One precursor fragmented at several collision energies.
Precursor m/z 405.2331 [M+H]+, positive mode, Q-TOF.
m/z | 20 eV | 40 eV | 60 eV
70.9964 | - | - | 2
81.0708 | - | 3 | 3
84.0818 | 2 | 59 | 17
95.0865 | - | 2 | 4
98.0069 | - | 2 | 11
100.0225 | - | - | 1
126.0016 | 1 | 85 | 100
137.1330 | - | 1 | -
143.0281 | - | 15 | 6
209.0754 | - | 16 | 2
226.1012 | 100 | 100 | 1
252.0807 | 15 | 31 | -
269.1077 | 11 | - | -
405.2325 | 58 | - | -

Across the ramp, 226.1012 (C10H16N3OS+) is the base peak at the low end and 126.0016 (C5H4NOS+) at the high end.
Neutral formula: C21H32N4O2S. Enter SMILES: C1CN(C(=O)NC2CCC3CCCCC3C2)CCC1NC(=O)c1scnc1C.
